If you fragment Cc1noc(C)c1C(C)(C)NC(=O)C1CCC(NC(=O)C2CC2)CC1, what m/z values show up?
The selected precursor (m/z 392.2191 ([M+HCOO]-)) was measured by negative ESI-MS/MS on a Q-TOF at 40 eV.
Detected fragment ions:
strong (>30%): 84.0464 [C4H6NO-] 209.1301 [C11H17N2O2-]
medium (5-30%): 124.0748
weak (<5%): 121.0546 [C7H7NO-] 136.0774 [C8H10NO-] 164.1101 [C10H14NO-]
CCS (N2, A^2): 198.3
